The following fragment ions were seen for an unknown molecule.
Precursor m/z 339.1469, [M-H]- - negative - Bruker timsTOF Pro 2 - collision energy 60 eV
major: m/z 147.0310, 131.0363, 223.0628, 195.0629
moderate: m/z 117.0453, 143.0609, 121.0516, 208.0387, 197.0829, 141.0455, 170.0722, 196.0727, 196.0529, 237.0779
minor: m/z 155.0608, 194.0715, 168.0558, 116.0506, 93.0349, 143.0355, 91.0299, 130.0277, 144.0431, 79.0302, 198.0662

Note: [M-H]- assumed; M = 339.1469 + 1.0073 = 340.1542 Da.
Within 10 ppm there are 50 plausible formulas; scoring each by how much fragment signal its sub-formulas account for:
C18H20N4O3 +1.9 ppm, 100%
C16H25N2O4P -3.0 ppm, 89%
C16H17FN8 -5.4 ppm, 97%
C18H20F4N2 -6.1 ppm, 87%
C11H17FN10O2 +6.4 ppm, 100%
Rather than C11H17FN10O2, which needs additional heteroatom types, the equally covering C18H20N4O3 is selected (+1.9 ppm, RDBE 11).
Diagnostic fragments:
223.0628 C12H7N4O-, loss of C6H12O2
197.0829 C11H9N4-, loss of C7H10O3
147.0310 C6H3N4O-, loss of C12H16O2
131.0363 C6H3N4-, loss of C12H16O3
121.0516 C5H5N4-, loss of C13H14O3
Identified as Cc1c(C#N)nn(-c2ccccc2)c1NC(=O)COCC1CCCO1 (molecular formula C18H20N4O3).
